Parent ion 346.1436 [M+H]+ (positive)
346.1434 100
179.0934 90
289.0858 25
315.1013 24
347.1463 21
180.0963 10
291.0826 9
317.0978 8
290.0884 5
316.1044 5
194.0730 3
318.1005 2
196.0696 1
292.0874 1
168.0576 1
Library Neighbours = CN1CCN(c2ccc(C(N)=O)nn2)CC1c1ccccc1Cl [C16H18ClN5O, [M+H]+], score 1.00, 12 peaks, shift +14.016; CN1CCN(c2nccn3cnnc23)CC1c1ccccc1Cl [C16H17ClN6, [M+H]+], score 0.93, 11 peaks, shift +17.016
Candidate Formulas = C17H20ClN5O (+2.0 ppm), C12H25FNO7P (+3.1 ppm), C15H16FN7O2 (+4.0 ppm), C14H20FN3O6 (+7.9 ppm); 65 CHNOPSFCl formulas within 10 ppm
Formula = C17H20ClN5O
Fragments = 315.1013 C16H16ClN4O+, 289.0858 C14H14ClN4O+, 194.0730 C11H13ClN+, 179.0934 C8H11N4O+
Smiles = CNC(=O)c1ccc(N2CCN(C)C(c3ccccc3Cl)C2)nn1
Instrument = Bruker timsTOF Pro 2
Collision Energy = 20 eV
Ccs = 183.2
